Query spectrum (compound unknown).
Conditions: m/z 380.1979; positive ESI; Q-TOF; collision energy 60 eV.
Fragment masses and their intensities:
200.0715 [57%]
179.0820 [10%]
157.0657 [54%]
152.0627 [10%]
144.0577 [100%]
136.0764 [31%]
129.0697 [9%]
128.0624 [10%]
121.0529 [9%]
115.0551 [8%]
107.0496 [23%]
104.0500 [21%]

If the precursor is [M+H]+, then M = 380.1979 - 1.0073 = 379.1906 Da.
Only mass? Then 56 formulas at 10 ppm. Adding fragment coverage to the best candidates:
C19H26FN3O4 -0.3 ppm, 100%
C15H25N9OS +0.9 ppm, 100%
C22H25N3O3 +2.7 ppm, 100%
C17H26ClN7O +5.0 ppm, 100%
C16H26N7O2P +5.4 ppm, 100%
Coverage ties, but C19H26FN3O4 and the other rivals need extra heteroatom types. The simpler C22H25N3O3 is right (+2.7 ppm; RDBE 12).
Fragment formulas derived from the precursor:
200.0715 C12H10NO2+, loss of C10H16N2O
179.0820 C9H11N2O2+, loss of C13H15NO
157.0657 C11H9O+, loss of C11H17N3O2
152.0627 C12H8+, loss of C10H18N3O3
144.0577 C8H6N3+, loss of C14H20O3
136.0764 C8H10NO+, loss of C14H16N2O2
128.0624 C10H8+, loss of C12H18N3O3
107.0496 C7H7O+, loss of C15H19N3O2
104.0500 C7H6N+, loss of C15H20N2O3
Matched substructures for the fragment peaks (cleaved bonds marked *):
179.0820 *C(=O)NCCc1cccnc1OC
136.0764 *CCc1cccnc1OC
104.0500 *CCc1cccnc1*
Result: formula C22H25N3O3, SMILES C1CN(C(=O)NCCc2cccnc2OC)CCC12C=Cc1ccccc1O2
